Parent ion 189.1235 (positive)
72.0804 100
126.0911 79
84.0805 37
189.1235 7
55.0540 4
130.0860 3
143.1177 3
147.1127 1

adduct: [M+H]+
neutral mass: 188.1161
formula: C8H16N2O3
fragments: 126.0911 C7H12NO+; 84.0805 C5H10N+; 72.0804 C4H10N+; 55.0540 C4H7+
instrument: Orbitrap ID-X
collision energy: 20% (normalized)
